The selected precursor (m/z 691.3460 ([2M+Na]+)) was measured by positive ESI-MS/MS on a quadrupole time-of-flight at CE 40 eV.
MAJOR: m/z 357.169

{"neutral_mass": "334.1794", "formula": "C20H22N4O"}
